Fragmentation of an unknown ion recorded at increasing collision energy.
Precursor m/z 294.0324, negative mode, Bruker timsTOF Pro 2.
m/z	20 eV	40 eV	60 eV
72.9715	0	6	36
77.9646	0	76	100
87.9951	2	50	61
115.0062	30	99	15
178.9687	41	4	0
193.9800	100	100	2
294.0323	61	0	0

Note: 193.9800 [C4H5ClN3O2S-] is the top peak at low CE, replaced by 77.9646 [NO2S-] once the energy is high.
What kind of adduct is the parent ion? [M-H]-. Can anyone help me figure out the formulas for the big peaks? 193.9800 C4H5ClN3O2S-, 178.9687 C4H4ClN2O2S-, 115.0062 C4H4ClN2-, 77.9646 NO2S-. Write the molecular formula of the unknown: C9H14ClN3O4S. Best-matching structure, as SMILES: CC(C)C(NS(=O)(=O)c1c(Cl)cnn1C)C(=O)O.
